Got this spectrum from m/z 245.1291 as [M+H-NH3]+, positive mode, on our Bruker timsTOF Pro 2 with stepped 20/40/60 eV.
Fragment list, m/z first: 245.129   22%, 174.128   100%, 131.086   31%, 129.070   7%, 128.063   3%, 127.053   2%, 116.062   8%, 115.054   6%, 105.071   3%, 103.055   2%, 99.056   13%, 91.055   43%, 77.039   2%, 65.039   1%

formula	C14H19N3O2
fragments	174.128 C12H16N+; 131.086 C10H11+; 91.055 C7H7+
diagnostic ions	91.055 = benzyl/tropylium
groups	amide; imide; tertiary amine; urea; benzene ring; pyrrolidine
smiles	CC(C(=O)NC(N)=O)N1CCC(c2ccccc2)C1
